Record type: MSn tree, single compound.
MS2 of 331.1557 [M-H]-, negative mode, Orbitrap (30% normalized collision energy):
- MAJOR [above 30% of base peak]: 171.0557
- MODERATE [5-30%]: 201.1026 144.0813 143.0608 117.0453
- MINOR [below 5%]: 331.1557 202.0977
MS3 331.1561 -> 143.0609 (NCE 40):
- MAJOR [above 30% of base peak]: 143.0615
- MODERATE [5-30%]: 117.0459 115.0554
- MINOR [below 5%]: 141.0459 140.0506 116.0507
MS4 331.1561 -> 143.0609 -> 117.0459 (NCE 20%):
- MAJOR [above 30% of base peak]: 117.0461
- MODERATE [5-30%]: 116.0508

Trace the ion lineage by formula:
C20H19N4O- -(C11H12N2O)-> C9H7N2- -(C2H2)-> C7H5N2-
Question: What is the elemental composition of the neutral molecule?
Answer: C20H20N4O
Question: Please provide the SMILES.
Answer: O=C(CCc1[nH]nc2ccccc12)N(C)C(C)c1cccc(C#N)c1
